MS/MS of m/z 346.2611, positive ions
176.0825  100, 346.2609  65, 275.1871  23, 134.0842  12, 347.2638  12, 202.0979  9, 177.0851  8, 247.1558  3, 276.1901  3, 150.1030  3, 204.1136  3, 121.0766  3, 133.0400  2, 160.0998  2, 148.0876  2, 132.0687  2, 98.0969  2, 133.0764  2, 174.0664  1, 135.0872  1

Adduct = [M+H]+
Formula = C19H31N5O
Fragments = 275.1871 C15H23N4O+, 176.0825 C9H10N3O+, 134.0842 C8H10N2+
Smiles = CCN1CCN(c2cc(CNC(=O)NC3CCCC3C)ccn2)CC1
Instrument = Bruker timsTOF Pro 2
Collision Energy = stepped 20/40/60 eV
Ccs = 195.8
